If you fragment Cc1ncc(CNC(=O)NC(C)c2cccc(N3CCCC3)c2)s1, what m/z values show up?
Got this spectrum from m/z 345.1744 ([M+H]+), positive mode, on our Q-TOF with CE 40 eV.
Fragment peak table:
mz: [100.022, 112.022, 132.081, 155.028, 172.113, 174.128, 175.087, 217.134]
int: [4, 6, 6, 12, 11, 100, 4, 10]
CCS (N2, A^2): 175.4
